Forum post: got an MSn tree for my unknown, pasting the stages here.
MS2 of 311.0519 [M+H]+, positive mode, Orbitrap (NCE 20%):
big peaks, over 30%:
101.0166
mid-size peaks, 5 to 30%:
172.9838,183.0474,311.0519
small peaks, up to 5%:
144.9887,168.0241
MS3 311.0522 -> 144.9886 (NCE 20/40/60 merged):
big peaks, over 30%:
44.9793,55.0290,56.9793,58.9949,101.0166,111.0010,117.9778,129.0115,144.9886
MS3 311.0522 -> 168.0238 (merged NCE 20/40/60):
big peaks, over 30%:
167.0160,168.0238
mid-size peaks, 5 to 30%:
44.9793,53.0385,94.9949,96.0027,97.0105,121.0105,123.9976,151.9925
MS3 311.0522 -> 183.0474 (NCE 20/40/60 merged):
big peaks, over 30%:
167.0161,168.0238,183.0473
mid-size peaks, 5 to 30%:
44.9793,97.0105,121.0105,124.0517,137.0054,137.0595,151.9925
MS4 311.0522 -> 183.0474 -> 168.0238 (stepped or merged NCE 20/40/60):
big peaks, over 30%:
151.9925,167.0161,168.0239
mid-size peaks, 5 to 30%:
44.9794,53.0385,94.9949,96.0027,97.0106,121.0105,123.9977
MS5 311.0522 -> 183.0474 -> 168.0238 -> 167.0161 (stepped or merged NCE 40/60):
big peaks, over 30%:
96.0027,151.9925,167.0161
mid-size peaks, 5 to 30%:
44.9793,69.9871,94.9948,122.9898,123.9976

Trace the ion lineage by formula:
C13H15N2O3S2+ -(C9H10O3)-> C4H5N2S2+
C13H15N2O3S2+ -(C5H7N2OS)-> C8H8O2S+
C13H15N2O3S2+ -(C4H4N2OS)-> C9H11O2S+ -(CH3)-> C8H8O2S+ -(H)-> C8H7O2S+
Formula	C13H14N2O3S2
Smiles	COc1cccc(SCC(=O)Nc2nccs2)c1OC
